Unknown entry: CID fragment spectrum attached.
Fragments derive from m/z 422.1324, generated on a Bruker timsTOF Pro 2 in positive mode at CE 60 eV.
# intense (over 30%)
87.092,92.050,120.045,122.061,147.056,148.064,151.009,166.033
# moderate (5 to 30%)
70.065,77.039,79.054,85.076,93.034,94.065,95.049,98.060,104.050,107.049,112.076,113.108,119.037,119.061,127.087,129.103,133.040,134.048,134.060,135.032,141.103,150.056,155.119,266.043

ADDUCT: [M+H]+
FORMULA: C18H23N5O3S2
NAME: 1-(4-acetylpiperazin-1-yl)-2-({5-[(2-methoxyphenyl)amino]-1,3,4-thiadiazol-2-yl}sulfanyl)propan-1-one
SMILES: COc1ccccc1Nc1nnc(SC(C)C(=O)N2CCN(C(C)=O)CC2)s1
